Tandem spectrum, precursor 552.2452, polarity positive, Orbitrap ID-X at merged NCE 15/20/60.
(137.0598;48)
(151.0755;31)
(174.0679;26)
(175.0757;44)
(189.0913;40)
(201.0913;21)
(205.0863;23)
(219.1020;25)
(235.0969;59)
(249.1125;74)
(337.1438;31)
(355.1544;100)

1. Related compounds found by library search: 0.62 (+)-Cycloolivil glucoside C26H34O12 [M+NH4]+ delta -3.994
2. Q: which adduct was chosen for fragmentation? [M+NH4]+
3. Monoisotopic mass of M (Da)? 534.2101
4. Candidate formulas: C27H34O11 (+2.4 ppm), C22H39F4N2O2PS2 (-2.4 ppm), C17H37F2N8O3PS2 (-4.1 ppm), C22H32F2N4O9 (-4.4 ppm); 217 CHNOPSFCl formulas within 5 ppm
5. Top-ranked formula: C27H34O11
6. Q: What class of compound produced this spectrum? Lignans, neolignans and related compounds / Lignan glycosides
7. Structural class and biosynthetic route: Shikimates and Phenylpropanoids > Lignans > Furofuranoid lignans
8. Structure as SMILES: COc1ccc(C2OCC3C(c4ccc(OC5OC(CO)C(O)C(O)C5O)c(OC)c4)OCC23)cc1OC
9. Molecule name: Phillyrin
10. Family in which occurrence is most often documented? Oleaceae
